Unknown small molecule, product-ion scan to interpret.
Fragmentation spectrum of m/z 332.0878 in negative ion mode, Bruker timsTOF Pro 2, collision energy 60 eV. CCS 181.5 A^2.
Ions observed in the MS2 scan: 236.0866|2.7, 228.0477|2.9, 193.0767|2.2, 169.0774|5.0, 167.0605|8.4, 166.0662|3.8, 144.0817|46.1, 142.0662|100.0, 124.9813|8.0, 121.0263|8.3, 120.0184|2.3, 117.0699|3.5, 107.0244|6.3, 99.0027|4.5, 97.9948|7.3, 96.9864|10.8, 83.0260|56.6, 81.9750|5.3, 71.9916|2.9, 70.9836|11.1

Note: [M-H]- assumed; M = 332.0878 + 1.0073 = 333.0951 Da.
Formula: C16H16FN3O2S, +1.1 ppm, RDBE 10 (one of 72 candidates at 10 ppm).
Here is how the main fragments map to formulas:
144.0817 C10H10N-, loss of C6H5FN2O2S
142.0662 C10H8N-, loss of C6H7FN2O2S
124.9813 C4HN2OS-, loss of C12H14FNO
99.0027 C3H3N2S-, loss of C13H12FNO2
97.9948 C3H2N2S-, loss of C13H13FNO2
96.9864 C3HN2S-, loss of C13H14FNO2
81.9750 C3NS-, loss of C13H15FN2O2
Suggested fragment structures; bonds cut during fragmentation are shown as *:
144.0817 *N1CCC(*)(c2ccccc2)C1
142.0662 *N1CCC(*)(c2ccccc2)C1
99.0027 *Nc1nc(*)cs1
97.9948 *Nc1nc(*)cs1
Verdict: CC(=O)Nc1nc(C(=O)N2CCC(F)(c3ccccc3)C2)cs1 (formula C16H16FN3O2S).
